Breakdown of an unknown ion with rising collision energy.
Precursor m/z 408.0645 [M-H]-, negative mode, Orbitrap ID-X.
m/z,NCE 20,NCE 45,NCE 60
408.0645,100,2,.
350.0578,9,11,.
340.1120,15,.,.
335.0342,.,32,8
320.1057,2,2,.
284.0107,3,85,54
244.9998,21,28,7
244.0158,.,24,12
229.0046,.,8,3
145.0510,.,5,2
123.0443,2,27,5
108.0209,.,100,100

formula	C22H16ClNO5
smiles	COc1ccc(OCC(=O)Nc2ccc3c(=O)c4cccc(Cl)c4oc3c2)cc1
